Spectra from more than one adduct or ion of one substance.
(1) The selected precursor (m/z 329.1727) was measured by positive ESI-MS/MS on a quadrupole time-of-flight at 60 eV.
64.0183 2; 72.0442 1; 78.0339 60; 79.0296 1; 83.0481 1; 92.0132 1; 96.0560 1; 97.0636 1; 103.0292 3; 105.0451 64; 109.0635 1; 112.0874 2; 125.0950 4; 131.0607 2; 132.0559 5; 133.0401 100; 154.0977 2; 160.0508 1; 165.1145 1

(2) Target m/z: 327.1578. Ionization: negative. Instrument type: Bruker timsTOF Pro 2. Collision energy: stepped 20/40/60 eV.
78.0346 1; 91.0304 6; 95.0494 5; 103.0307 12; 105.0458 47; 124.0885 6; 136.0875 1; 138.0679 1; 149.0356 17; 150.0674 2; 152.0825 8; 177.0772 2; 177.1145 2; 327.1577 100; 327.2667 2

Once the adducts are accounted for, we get 328.1654 from 329.1727 as [M+H]+, 328.1651 from 327.1578 as [M-H]-.
FORMULA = C16H20N6O2
FRAGMENTS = from the [M-H]- precursor, 152.0825 C7H10N3O-, 124.0885 C6H10N3-, 105.0458 C6H5N2-, 103.0307 C6H3N2-, 91.0304 C5H3N2-
SMILES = C1COC(c2nc(CCC)n[nH]2)CN1C(=O)c1cc(C#N)cn1C
